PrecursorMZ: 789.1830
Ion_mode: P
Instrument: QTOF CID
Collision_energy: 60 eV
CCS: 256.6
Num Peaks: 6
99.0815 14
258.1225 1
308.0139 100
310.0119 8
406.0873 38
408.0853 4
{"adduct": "[2M+Na]+", "formula": "C16H21N3O4S2", "fragments": "99.0815 C6H11O+", "smiles": "COC1(c2noc(C3CCCN3S(=O)(=O)c3cccs3)n2)CCCC1"}
